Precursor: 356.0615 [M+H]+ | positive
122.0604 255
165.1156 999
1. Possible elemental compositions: C14H4F3N9 (+0.1 ppm), C15H17NO5S2 (-1.7 ppm), C12H18FNO6S2 (-4.9 ppm), C16H19ClNO2PS (-5.7 ppm); 121 CHNOPSFCl formulas within 10 ppm
2. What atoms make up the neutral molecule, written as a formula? C15H17NO5S2
3. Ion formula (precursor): C15H18NO5S2+
4. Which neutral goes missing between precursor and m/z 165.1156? C5H3O4S2
5. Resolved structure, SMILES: O=C(O)c1csc(S(=O)(=O)N(CC(C)C)c2cccc(O)c2)c1
6. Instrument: Bruker timsTOF Pro 2
7. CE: 20 eV
8. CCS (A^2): 177.5
